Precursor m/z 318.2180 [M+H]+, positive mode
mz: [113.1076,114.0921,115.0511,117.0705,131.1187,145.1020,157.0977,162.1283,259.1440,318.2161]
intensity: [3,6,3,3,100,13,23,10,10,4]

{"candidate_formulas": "C18H27N3O2 (+1.2 ppm), C16H32NO3P (-4.0 ppm), C17H32ClNO2 (-4.5 ppm), C16H26F3N3 (+9.0 ppm), C15H31N3O2S (-9.4 ppm); 12 CHNOPSFCl formulas within 10 ppm", "formula": "C18H27N3O2", "precursor_ion": "C18H28N3O2+", "smiles": "C(NC(=O)NCCC(=O)NC(C)C)C1(c2ccccc2C)CC1", "instrument": "Bruker timsTOF Pro 2", "collision_energy": "20 eV", "ccs": "177.6"}
